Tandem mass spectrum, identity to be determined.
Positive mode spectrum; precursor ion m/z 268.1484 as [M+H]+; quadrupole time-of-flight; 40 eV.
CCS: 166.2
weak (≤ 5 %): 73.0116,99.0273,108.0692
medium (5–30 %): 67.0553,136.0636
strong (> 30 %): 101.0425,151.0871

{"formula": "C13H21N3OS", "smiles": "CC(C)c1cc(C(=O)NCC2CCCS2)nn1C"}
